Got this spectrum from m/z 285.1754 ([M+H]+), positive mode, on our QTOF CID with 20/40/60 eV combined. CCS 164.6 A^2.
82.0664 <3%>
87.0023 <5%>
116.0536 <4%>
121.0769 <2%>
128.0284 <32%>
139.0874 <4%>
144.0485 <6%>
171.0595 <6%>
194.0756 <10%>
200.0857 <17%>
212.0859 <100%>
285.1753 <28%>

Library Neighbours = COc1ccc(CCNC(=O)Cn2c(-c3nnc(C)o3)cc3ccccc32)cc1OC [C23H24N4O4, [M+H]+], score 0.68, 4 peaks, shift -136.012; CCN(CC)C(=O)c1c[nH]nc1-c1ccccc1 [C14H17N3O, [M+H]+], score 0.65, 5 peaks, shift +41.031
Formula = C13H24N4OS
Fragments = 212.0859 C9H14N3OS+, 200.0857 C8H14N3OS+, 128.0284 C4H6N3S+
Groups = alcohol, secondary amine, piperidine
Smiles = Cc1nsc(N2CCC(CO)(NCC(C)C)CC2)n1
